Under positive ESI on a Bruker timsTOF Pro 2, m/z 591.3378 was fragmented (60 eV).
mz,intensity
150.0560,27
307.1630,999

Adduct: [2M+Na]+
Formula: C14H24N2O4
Fragments: 307.1630 C14H24N2NaO4+
Groups: ester; amide; piperidine
Smiles: C(N)(=O)CCCCC(=O)OCC(=O)N1CCCCC1C
